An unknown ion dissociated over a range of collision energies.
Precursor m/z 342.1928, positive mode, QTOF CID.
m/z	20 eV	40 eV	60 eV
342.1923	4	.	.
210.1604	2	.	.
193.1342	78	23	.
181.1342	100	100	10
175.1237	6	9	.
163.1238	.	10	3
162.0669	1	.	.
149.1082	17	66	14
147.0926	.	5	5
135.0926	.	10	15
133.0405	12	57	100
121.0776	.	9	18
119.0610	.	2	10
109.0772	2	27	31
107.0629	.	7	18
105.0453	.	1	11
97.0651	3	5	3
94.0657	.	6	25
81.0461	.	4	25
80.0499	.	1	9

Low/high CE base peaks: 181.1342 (C10H17N2O+) / 133.0405 (C7H5N2O+).
adduct	[M+H]+
formula	C18H23N5O2
smiles	CCn1cc(C2OCCCC2CNC(=O)c2cc(C#N)[nH]c2C)cn1
